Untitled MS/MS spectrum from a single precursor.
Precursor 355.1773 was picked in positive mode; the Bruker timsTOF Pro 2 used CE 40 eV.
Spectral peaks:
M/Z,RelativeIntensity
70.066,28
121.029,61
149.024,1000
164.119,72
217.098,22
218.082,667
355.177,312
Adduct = [M+H]+
Formula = C19H22N4O3
Smiles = CC(C)c1cc(N2CCN(C(=O)c3ccc4c(c3)OCO4)CC2)ncn1
Name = 4-[4-(1,3-dioxaindane-5-carbonyl)piperazin-1-yl]-6-(propan-2-yl)pyrimidine
